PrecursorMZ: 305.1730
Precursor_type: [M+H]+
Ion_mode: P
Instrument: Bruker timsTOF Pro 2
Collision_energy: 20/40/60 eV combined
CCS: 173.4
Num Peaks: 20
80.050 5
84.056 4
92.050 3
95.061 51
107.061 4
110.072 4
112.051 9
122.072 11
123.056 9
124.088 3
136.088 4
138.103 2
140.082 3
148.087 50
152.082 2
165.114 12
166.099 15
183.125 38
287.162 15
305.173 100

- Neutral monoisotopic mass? 304.1648
- Candidate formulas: C14H20N6O2 (+3.1 ppm), C18H24O4 (-5.7 ppm), C22H21F (+9.8 ppm); 23 CHNOPSFCl formulas within 10 ppm
- Give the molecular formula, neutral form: C14H20N6O2
- Which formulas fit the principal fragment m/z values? 183.125 C8H15N4O+, 148.087 C8H10N3+, 95.061 C5H7N2+
- Structure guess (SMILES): Cc1n[nH]c(C2CCC(CNC(=O)Cn3nccc3C)O2)n1
